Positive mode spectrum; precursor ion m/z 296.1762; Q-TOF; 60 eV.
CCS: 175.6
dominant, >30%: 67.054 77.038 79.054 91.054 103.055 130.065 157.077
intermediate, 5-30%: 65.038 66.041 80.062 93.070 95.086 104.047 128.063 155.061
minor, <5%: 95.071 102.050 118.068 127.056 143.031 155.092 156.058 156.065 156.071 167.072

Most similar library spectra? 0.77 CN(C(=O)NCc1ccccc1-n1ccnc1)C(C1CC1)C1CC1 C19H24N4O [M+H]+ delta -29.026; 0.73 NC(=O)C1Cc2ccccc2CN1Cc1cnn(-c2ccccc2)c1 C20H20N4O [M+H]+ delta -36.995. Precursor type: [M+H]+. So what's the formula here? C18H21N3O. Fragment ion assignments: 91.054 C7H7+; 77.038 C6H5+; 67.054 C5H7+. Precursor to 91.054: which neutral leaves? C11H15N3O. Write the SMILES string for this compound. O=C(Cn1cc(-c2ccccc2)cn1)NC(C1CC1)C1CC1.
